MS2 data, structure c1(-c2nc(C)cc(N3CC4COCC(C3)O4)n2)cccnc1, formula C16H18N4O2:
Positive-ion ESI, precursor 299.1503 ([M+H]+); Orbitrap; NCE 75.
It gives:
Tall [>30%]: [42.0339, 70.0651, 96.0807, 105.0447, 170.0715, 172.0870, 199.0979, 299.1507]
